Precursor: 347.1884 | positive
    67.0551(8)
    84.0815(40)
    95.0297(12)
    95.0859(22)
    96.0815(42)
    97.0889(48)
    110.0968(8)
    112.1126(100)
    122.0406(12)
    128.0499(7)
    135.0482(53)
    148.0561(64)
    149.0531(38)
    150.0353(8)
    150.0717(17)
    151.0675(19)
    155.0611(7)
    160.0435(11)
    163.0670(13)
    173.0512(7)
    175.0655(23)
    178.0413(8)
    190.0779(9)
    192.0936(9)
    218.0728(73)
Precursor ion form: [M+H]+
Formula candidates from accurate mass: C9H25F2N8O2P (+1.5 ppm), C18H23FN4O2 (+1.8 ppm), C10H28ClFN8S (-5.5 ppm); 46 CHNOPSFCl formulas within 10 ppm
Empirical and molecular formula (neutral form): C18H23FN4O2
Q: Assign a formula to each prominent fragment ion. 218.0728 C11H9FN3O+, 112.1126 C7H14N+, 97.0889 C6H11N+
Structure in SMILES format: Cc1cc(NC(=O)N2CCCC2C(C)(C)O)nn1-c1cccc(F)c1
Instrument: Bruker timsTOF Pro 2
Which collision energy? 60 eV
CCS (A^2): 186.8
